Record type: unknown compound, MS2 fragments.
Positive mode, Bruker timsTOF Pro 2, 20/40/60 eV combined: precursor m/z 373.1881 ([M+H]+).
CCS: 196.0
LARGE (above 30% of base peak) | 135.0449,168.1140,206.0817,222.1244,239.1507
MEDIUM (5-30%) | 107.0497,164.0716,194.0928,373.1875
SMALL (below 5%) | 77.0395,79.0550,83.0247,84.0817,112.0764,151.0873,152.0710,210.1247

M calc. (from [M+H]+): 373.1881 - 1.0073 = 372.1808 Da
Got 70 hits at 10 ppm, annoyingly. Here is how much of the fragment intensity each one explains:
C16H25FN4O5 -0.2 ppm, 100%
C12H24N10O2S +1.0 ppm, 100%
C19H24N4O4 +2.9 ppm, 100%
Result: C19H24N4O4 (+2.9 ppm, RDBE 10). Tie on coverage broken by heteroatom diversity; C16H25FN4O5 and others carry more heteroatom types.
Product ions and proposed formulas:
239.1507 C11H19N4O2+, loss of C8H6O2
222.1244 C11H16N3O2+, loss of C8H9NO2
206.0817 C11H12NO3+, loss of C8H13N3O
194.0928 C9H12N3O2+, loss of C10H13NO2
168.1140 C8H14N3O+, loss of C11H11NO3
164.0716 C9H10NO2+, loss of C10H15N3O2
135.0449 C8H7O2+, loss of C11H18N4O2
107.0497 C7H7O+, loss of C12H18N4O3
77.0395 C6H5+, loss of C13H20N4O4; phenyl
What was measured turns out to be Cc1ccc(C(=O)NCCC(=O)N2CCC(c3nc(C)no3)CC2)c(O)c1, i.e. C19H24N4O4.
